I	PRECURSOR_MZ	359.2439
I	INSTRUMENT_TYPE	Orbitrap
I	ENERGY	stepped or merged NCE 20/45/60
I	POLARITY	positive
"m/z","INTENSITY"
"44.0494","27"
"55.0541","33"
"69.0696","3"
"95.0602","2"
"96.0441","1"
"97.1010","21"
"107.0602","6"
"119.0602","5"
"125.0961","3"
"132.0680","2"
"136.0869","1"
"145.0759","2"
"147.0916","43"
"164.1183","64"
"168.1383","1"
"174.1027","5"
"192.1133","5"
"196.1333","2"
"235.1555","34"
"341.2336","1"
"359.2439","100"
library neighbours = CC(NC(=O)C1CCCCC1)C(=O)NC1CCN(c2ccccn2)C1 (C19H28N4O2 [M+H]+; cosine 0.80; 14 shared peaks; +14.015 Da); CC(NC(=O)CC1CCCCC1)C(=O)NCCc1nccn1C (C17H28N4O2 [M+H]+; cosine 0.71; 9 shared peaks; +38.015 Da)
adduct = [M+H]+
candidate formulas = C10H28F2N10O2 (+0.4 ppm), C20H30N4O2 (-0.7 ppm), C12H32ClFN8O (-1.5 ppm), C15H31ClN8 (+1.7 ppm), C15H33F3N4S (-3.3 ppm); 13 CHNOPSFCl formulas within 5 ppm
formula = C20H30N4O2
fragments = 235.1555 C12H19N4O+, 164.1183 C9H14N3+, 147.0916 C9H11N2+
smiles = CC(NC(=O)CC1CCCCC1)C(=O)NC1CCN(c2ccccn2)C1
